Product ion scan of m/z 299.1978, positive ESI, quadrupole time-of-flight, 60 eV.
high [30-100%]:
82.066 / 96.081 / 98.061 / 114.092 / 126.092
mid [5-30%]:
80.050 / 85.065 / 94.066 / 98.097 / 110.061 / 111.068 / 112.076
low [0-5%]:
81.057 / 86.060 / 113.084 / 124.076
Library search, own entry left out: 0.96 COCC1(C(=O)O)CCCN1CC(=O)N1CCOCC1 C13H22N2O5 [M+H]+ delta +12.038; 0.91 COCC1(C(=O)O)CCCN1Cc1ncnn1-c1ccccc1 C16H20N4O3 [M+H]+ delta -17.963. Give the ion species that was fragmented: [M+H]+. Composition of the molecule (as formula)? C15H26N2O4. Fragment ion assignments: 126.092 C7H12NO+; 114.092 C6H12NO+; 98.061 C5H8NO+; 96.081 C6H10N+; 82.066 C5H8N+. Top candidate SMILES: COCC1(C(=O)O)CCCN1CC(=O)N1CCCCCC1.
